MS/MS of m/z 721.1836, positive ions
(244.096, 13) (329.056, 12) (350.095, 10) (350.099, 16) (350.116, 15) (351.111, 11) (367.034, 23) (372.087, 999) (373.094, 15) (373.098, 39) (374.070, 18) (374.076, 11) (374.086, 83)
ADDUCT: [2M+Na]+
FORMULA: C15H18F3NO3S
PRECURSOR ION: C30H36F6N2NaO6S2+
INSTRUMENT: Bruker timsTOF Pro 2
COLLISION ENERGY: 40 eV
CCS: 245.4
